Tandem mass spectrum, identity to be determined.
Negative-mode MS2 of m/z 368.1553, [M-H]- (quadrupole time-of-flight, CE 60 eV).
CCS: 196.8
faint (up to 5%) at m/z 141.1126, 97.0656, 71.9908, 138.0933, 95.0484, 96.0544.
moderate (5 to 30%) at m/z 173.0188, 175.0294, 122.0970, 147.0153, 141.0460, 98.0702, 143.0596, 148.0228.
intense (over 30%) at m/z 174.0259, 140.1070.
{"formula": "C19H23N5OS", "name": "N,N-dimethyl-1-[({6-phenylimidazo[2,1-b][1,3,4]thiadiazol-2-yl}amino)methyl]cyclopentane-1-carboxamide", "smiles": "CN(C)C(=O)C1(CNc2nn3cc(-c4ccccc4)nc3s2)CCCC1"}
